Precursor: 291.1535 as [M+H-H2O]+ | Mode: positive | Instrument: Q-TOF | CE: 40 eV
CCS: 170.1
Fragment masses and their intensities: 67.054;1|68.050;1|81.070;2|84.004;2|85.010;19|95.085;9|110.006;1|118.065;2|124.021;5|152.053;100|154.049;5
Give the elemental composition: C16H24N2O2S
Which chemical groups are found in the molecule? amide, alcohol, thiazole
Structure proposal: CC(NC(=O)CC1(O)CCCCC1)c1csc(C2CC2)n1
